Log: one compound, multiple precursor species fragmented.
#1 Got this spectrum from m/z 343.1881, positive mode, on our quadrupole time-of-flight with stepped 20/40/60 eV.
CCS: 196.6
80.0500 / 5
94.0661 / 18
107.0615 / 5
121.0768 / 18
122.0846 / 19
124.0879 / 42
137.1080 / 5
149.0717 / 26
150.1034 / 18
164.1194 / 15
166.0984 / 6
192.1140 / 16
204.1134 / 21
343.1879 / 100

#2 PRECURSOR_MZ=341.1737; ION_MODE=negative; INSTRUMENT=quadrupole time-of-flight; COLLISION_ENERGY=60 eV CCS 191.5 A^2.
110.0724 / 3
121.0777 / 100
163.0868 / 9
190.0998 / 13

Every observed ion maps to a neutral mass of 342.1808 from 343.1881 as [M+H]+, 342.1810 from 341.1737 as [M-H]-.
Suggest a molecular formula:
C17H22N6O2
For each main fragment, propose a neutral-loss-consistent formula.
from the [M-H]- precursor, 190.0998 C10H12N3O-; 163.0868 C9H11N2O-; 121.0777 C7H9N2-; 110.0724 C5H8N3-
Proposed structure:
Cc1cc(N2CCC(NC(=O)c3ccnc(N(C)C)c3)C2=O)n(C)n1
Compound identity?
N-[1-(1,3-dimethyl-1H-pyrazol-5-yl)-2-oxopyrrolidin-3-yl]-2-(dimethylamino)pyridine-4-carboxamide
